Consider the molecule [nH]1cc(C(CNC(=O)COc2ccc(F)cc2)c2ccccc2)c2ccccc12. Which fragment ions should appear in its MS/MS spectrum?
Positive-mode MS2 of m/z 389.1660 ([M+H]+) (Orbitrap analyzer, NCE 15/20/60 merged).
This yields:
272.108 67
220.112 100
132.081 12
125.040 23
105.070 10
103.054 41
97.045 22
